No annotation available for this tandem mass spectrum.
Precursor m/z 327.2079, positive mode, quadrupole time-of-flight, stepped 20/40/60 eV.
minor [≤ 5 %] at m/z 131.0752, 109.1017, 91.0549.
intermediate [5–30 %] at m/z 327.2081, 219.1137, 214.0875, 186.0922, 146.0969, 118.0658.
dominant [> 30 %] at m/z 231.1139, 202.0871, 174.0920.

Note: [M+H-H2O]+ assumed; M = 327.2079 + 17.0033 = 344.2112 Da.
Tolerance 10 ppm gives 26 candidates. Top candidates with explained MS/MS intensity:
C13H28N8OS +1.5 ppm, 71%
C20H28N2O3 +3.5 ppm, 99%
C10H26F2N8O3 +4.6 ppm, 93%
C15H29ClN6O +6.0 ppm, 95%
Note: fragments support C20H28N2O3 best. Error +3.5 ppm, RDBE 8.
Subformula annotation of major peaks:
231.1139 C13H15N2O2+, loss of C7H12
219.1137 C12H15N2O2+, loss of C8H12
214.0875 C13H12NO2+, loss of C7H15N
202.0871 C12H12NO2+, loss of C8H15N
186.0922 C12H12NO+, loss of C8H15NO
174.0920 C11H12NO+, loss of C9H15NO
146.0969 C10H12N+, loss of C10H15NO2
118.0658 C8H8N+, loss of C12H19NO2
109.1017 C8H13+, loss of C12H14N2O2
Fragment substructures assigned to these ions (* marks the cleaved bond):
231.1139 *CNC(=O)Cc1cccc(N2CCCC2=O)c1
219.1137 *NC(=O)Cc1cccc(N2CCCC2=O)c1
202.0871 *C(=O)Cc1cccc(N2CCCC2=O)c1
174.0920 *Cc1cccc(N2CCCC2=O)c1
Match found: C20H28N2O3 / CC1(C)CCCC1(O)CNC(=O)Cc1cccc(N2CCCC2=O)c1
